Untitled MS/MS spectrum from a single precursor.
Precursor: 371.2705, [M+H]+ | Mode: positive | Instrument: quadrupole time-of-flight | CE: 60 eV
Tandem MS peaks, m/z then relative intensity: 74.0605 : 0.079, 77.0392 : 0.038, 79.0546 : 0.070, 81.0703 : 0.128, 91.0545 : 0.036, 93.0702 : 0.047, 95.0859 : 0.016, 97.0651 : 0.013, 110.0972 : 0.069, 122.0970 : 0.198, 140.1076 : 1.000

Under [M+H]+, neutral M equals 371.2705 - 1.0073 = 370.2632 Da.
Of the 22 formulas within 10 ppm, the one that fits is C23H34N2O2 (+3.2 ppm, RDBE 8).
Assigned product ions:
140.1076 C8H14NO+, loss of C15H21NO
122.0970 C8H12N+, loss of C15H23NO2
110.0972 C7H12N+, loss of C16H23NO2
81.0703 C6H9+, loss of C17H26N2O2
79.0546 C6H7+, loss of C17H28N2O2
Substructures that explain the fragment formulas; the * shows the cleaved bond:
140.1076 *CN1CC2CCC(O)C2C1
122.0970 *CN1CC2CCC(*)C2C1
79.0546 *c1ccc(*)cc1
The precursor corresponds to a C23H34N2O2 species with structure Cc1ccc(CCC2CCN(C(=O)CN3CC4CCC(O)C4C3)CC2)cc1.
